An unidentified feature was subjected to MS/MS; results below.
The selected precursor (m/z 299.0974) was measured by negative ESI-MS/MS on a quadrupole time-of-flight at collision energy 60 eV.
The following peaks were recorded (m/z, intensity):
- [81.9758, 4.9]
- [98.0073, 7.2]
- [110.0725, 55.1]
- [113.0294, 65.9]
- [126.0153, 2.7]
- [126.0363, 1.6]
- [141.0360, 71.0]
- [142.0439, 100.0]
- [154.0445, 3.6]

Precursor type [M-H]-; M(neutral) = 299.0974 + 1.0073 = 300.1047 Da.
Formula: C15H16N4OS, +0.6 ppm, RDBE 10 (one of 40 candidates at 10 ppm).
Fragment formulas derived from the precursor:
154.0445 C6H8N3S-, loss of C9H7NO
142.0439 C5H8N3S-, loss of C10H7NO
141.0360 C10H5O-, loss of C5H10N4S
110.0725 C5H8N3-, loss of C10H7NOS
98.0073 C4H4NS-, loss of C11H11N3O
81.9758 C3NS-, loss of C12H15N3O
Taken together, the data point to c1ccc(-c2cnc(CSc3n[nH]c(C(C)C)n3)o2)cc1 (C15H16N4OS).
